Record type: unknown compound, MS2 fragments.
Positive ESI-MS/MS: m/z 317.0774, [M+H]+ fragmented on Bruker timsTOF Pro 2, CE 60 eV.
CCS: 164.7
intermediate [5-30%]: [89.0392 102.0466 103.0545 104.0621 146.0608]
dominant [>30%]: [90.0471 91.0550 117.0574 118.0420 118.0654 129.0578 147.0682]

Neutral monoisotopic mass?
316.0693
Assign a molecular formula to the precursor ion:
C13H15F2N2O3S+
Determine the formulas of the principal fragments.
147.0682 C9H9NO+; 118.0654 C8H8N+; 117.0574 C8H7N+
Write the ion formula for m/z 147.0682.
C9H9NO+
Which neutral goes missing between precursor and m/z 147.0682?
C4H6F2NO2S
Best-fit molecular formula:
C13H14F2N2O3S
Hydrogen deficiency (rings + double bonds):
7
Functional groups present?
lactam, sulfonamide, benzene ring, pyrrolidine
Any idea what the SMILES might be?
O=C1NCCc2ccc(S(=O)(=O)N3CC(F)C(F)C3)cc21
